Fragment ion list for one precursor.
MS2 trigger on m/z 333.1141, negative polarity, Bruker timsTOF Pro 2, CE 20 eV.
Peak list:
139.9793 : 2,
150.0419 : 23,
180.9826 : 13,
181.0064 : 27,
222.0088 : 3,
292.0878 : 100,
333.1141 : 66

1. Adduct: [M-H]-
2. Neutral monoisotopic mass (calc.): 334.1212
3. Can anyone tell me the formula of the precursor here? C14H17N6O2S-
4. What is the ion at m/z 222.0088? C7H4N5O2S-
5. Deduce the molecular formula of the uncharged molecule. C14H18N6O2S
6. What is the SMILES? C1CC1C(NC(=O)CSc1nnc2nc(O)c(C)nn12)C1CC1
7. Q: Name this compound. N-(dicyclopropylmethyl)-2-({7-hydroxy-6-methyl-[1,2,4]triazolo[4,3-b][1,2,4]triazin-3-yl}sulfanyl)acetamide
